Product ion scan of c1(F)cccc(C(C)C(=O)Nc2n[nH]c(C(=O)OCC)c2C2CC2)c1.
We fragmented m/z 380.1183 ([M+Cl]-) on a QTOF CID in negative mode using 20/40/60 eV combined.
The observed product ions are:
122.0715/8
148.0475/2
148.0513/6
148.0551/3
166.0622/2
166.0662/3
194.0923/3
220.0726/48
221.0804/3
344.1425/100
Ion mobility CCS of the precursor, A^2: 270.9
